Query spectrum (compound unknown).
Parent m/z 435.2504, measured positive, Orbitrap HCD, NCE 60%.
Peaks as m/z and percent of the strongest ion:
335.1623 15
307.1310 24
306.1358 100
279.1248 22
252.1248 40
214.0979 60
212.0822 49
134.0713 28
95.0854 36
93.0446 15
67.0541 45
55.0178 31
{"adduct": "[M+H]+", "formula": "C24H30N6O2", "smiles": "C=CC(=O)Nc1cccc(Nc2cc(N3CCCCC3CCO)nc3c(CC)cnn23)c1", "name": "CDK12-IN-E9"}
